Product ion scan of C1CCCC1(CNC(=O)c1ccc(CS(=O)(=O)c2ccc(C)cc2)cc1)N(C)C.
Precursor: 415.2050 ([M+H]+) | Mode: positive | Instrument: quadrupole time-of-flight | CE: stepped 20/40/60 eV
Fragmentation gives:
79.0543 = 4 | 81.0699 = 10 | 89.0387 = 6 | 90.0468 = 33 | 106.0656 = 10 | 118.0419 = 100 | 133.0289 = 18 | 134.0606 = 18 | 135.0448 = 2 | 139.0217 = 9 | 215.1308 = 9 | 273.0585 = 80 | 275.0574 = 5 | 290.0847 = 3 | 370.1478 = 44 | 372.1486 = 4 | 415.2062 = 86
